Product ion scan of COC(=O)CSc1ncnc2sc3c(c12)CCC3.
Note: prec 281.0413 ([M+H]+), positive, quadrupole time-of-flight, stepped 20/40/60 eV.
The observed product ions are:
{"mz_array": [121.011,146.006,148.022,173.017,174.024,175.033,179.994,187.033,188.040,189.049,192.990,194.986,205.997,207.005,216.035,221.021,223.021,249.016,281.042], "intensity_array": [4,7,6,7,5,5,4,13,7,19,38,4,6,35,5,24,4,8,100], "assignment": ["","C8H4NS+","","C9H5N2S+","C9H6N2S+","C9H7N2S+","","","","","C8H5N2S2+","","C9H6N2S2+","C9H7N2S2+","","C10H9N2S2+","","C11H9N2OS2+","C12H13N2O2S2+"]}
